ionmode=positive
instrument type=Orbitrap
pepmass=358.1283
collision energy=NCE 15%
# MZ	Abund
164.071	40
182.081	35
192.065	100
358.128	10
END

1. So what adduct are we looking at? [M+H]+
2. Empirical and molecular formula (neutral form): C19H19NO6
3. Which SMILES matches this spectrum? COc1ccc(C(=O)COC(=O)CN2C(=O)C3CC=CCC3C2=O)cc1
